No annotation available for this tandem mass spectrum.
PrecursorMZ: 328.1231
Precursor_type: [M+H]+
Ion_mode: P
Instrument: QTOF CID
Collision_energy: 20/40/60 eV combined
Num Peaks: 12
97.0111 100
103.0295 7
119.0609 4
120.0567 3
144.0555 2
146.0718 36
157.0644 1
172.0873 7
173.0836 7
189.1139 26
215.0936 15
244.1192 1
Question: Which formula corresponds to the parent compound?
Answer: C16H17N5OS
Question: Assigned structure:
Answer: N#Cc1ccnc(N2CCN(C(=O)NCc3cccs3)CC2)c1
